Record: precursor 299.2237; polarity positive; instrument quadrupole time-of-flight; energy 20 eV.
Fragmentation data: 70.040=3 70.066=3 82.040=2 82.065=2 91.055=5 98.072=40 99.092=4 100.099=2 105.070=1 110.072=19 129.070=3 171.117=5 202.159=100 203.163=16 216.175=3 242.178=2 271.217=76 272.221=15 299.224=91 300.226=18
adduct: [M+H]+
formula: C18H26N4
smiles: CCn1nncc1CNCC1CCC(c2ccccc2)CC1
